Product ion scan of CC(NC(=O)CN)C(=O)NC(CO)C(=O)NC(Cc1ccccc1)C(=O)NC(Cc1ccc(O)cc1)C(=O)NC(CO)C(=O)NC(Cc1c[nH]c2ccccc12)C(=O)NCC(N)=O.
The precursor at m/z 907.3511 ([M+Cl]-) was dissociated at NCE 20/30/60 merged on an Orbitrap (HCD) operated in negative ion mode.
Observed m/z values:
73.040 ... 31 "C2H5N2O-", 95.024 ... 47, 99.019 ... 100 "C3H3N2O2-", 111.019 ... 24, 113.035 ... 60, 119.050 ... 38, 126.066 ... 27, 130.061 ... 62, 144.077 ... 70 "C5H10N3O2-", 156.041 ... 48, 169.072 ... 73, 183.088 ... 76, 185.070 ... 28, 186.055 ... 24, 187.083 ... 79, 201.098 ... 47, 203.082 ... 34, 213.062 ... 28, 242.092 ... 39, 260.103 ... 47
